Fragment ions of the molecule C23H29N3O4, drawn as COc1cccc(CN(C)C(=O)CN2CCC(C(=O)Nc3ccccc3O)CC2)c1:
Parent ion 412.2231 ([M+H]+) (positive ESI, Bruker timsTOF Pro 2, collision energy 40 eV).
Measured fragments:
96.081|223 112.076|30 121.065|78
122.062|33 124.076|191 172.076|66
190.087|95 204.102|21 215.118|136
233.129|1000 303.170|77
Collision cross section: 209.5
